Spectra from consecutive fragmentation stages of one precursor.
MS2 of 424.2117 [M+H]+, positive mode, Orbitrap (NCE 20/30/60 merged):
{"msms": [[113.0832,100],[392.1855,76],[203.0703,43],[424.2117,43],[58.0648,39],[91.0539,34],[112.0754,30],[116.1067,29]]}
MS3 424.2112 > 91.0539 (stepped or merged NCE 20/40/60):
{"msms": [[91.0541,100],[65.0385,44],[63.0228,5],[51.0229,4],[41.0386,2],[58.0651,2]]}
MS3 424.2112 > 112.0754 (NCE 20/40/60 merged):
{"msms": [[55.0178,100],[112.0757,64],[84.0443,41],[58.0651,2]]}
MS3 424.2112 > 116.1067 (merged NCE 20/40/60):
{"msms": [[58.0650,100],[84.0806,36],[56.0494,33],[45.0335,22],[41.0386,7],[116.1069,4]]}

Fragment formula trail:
C25H30NO5+ -(C18H23NO5)-> C7H7+
C25H30NO5+ -(C19H20O4)-> C6H10NO+
C25H30NO5+ -(C19H16O4)-> C6H14NO+
Q: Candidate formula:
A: C25H29NO5
Q: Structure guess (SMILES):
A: COCCCNC(=O)C(C)Oc1cc(C)cc2oc(=O)c(Cc3ccccc3)c(C)c12
